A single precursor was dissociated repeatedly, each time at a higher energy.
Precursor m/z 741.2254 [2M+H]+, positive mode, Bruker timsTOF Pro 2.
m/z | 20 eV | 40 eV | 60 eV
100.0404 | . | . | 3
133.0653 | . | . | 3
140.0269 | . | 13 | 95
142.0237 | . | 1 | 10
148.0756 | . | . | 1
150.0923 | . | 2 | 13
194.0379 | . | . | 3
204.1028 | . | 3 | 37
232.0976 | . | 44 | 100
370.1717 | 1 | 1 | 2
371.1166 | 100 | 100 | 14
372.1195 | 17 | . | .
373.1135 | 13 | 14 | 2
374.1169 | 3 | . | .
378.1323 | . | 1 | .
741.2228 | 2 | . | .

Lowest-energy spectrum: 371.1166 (C20H20ClN2O3+) on top. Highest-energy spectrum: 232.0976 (C13H14NO3+) on top.
For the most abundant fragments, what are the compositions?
371.1166 C20H20ClN2O3+; 232.0976 C13H14NO3+; 204.1028 C12H14NO2+; 150.0923 C9H12NO+; 140.0269 C7H7ClN+
Q: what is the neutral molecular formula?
C20H19ClN2O3
Give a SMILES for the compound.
O=C(C1CC(=O)N(c2ccccc2Cl)C1)N1CCc2c(O)cccc2C1
